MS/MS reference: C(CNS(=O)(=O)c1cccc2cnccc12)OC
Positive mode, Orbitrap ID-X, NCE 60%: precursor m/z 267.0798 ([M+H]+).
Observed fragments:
105.0569 36
117.0569 21
118.0648 25
129.0569 999 C9H7N+
130.0647 130 C9H8N+
132.0441 23
145.0517 34
146.0596 207
209.0377 37 C9H9N2O2S+
